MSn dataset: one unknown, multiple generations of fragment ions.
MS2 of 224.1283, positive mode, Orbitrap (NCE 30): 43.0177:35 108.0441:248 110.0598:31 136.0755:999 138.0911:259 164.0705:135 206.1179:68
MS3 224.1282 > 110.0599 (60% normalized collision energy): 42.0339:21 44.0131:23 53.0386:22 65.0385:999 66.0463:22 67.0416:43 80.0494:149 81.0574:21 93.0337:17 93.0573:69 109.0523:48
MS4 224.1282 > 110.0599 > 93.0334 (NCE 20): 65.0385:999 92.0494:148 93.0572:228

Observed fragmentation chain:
C12H18NO3+ -(C6H10O2)-> C6H8NO+ -(H3N)-> C6H5O+
What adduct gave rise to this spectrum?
[M+H]+
Anyone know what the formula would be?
C12H17NO3
Which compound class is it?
Anilides
2D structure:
N(C(=O)CC(C)O)c1ccc(OCC)cc1
Record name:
Bucetin
